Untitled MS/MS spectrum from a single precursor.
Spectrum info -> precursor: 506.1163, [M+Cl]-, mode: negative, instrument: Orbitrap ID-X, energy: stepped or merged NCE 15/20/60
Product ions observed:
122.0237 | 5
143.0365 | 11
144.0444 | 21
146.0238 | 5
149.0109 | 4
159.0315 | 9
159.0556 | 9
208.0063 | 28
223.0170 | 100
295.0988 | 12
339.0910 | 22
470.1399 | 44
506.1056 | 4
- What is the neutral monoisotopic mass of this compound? 471.1464
- Give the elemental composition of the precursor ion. C23H25ClN3O6S-
- Dominant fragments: 470.1399 C23H24N3O6S-
- m/z 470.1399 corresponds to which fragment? C23H24N3O6S-
- What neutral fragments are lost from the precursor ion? ClH (hydrogen chloride) to 470.1399
- Give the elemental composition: C23H25N3O6S
- Determine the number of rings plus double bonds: 13
- Key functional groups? amide; methoxy; sulfonamide; benzene ring; pyridine; piperidine
- Inferred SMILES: COc1ccc(NC(=O)C2CCN(S(=O)(=O)c3ccc4[nH]c(=O)ccc4c3)CC2)c(OC)c1
- Exam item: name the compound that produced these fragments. N-(2,4-dimethoxyphenyl)-1-[(2-oxo-1,2-dihydroquinolin-6-yl)sulfonyl]piperidine-4-carboxamide
